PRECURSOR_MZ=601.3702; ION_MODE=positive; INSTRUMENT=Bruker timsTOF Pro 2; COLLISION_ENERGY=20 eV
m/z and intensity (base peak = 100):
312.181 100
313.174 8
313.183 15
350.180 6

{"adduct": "[2M+Na]+", "formula": "C15H23N5O"}
